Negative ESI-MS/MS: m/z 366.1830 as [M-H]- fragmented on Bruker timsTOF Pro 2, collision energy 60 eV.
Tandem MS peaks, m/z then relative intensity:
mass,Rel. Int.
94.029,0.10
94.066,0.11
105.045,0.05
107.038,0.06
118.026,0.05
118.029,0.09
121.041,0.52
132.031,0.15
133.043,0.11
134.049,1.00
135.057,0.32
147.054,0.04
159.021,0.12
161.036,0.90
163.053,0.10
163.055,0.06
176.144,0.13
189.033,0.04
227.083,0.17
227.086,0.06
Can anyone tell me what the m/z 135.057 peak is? C7H7N2O-. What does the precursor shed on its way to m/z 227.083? C8H13NO. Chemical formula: C21H25N3O3. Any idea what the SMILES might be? Cc1cc(C(=O)Nc2ccc3c(c2)NC(=O)CO3)c(C)n1C1CCCCC1.
